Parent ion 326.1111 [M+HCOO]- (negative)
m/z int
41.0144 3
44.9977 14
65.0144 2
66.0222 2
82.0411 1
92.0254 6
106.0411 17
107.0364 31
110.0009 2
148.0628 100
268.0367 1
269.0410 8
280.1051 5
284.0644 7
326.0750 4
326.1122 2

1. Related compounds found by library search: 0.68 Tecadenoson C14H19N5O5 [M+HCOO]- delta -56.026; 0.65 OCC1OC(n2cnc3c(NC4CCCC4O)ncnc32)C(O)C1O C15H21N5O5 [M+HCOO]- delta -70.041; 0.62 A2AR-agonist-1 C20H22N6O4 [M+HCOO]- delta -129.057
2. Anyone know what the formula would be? C11H15N5O4
3. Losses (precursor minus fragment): CH2O2 (formic acid from the adduct) to 280.1051
4. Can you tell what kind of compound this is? Purine nucleosides
5. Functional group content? alcohol, imidazole, pyrimidine
6. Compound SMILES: Cc1nc(N)c2ncn(C3OC(CO)C(O)C3O)c2n1
7. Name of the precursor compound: 2-Methyladenosine
8. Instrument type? Orbitrap ID-X, MSn scans merged into one pseudo-MS2
9. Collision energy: stepped or merged NCE 15/20/40/60
